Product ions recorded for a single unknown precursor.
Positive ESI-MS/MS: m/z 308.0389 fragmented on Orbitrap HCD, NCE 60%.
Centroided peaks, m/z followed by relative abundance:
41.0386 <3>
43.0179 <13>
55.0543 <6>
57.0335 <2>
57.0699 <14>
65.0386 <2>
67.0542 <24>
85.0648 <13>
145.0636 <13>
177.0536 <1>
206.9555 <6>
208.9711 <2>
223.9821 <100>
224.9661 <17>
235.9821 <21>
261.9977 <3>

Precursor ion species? [M+H]+
Formula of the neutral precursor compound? C13H14BrN3O
Enter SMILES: Brc1ccc2nc(NCC3CCCO3)ncc2c1
